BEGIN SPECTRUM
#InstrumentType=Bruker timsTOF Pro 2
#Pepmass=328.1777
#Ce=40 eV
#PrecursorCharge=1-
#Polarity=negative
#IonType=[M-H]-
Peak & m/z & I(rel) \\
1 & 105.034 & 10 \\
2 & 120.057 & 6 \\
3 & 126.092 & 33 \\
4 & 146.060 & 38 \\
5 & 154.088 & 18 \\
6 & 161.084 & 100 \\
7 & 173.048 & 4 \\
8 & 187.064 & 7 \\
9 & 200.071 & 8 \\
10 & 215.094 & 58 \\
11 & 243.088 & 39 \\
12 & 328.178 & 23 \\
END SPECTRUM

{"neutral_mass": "329.1852", "precursor_ion": "C17H22N5O2-", "fragments": "243.088 C12H11N4O2-; 215.094 C11H11N4O-; 161.084 C8H9N4-; 154.088 C8H12NO2-; 126.092 C7H12NO-", "formula": "C17H23N5O2", "rdbe": "9", "groups": "amide; lactam; pyridine; pyrazole", "smiles": "Cc1nn(C)c2ncc(NC(=O)C3CC(=O)N(CC(C)C)C3)cc12", "name": "N-{1,3-dimethyl-1H-pyrazolo[3,4-b]pyridin-5-yl}-1-(2-methylpropyl)-5-oxopyrrolidine-3-carboxamide"}
